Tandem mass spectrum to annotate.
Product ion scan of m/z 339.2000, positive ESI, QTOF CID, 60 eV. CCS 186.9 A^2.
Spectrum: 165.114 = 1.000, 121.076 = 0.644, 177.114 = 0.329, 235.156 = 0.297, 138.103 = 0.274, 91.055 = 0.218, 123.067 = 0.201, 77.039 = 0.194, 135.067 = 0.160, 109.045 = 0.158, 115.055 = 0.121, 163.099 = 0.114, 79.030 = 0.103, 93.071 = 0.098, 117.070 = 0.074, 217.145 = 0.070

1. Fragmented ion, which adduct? [M+H]+
2. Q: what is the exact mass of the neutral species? 338.1918
3. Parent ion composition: C17H25F2N4O+
4. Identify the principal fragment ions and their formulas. 235.156 C12H19N4O+, 138.103 C7H12N3+, 135.067 C6H7N4+, 123.067 C5H7N4+, 109.045 C7H6F+, 91.055 C7H7+
5. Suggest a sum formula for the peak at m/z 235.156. C12H19N4O+
6. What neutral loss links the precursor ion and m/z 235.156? C5H6F2
7. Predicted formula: C17H24F2N4O
8. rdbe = 7
9. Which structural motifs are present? alcohol; aniline nitrogen; pyrrolidine; pyrimidine
10. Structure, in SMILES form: OCC1(CNc2cc(N3CCCC3)ncn2)CC2(CC(F)(F)C2)C1
11. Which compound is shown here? [6,6-difluoro-2-({[6-(pyrrolidin-1-yl)pyrimidin-4-yl]amino}methyl)spiro[3.3]heptan-2-yl]methanol
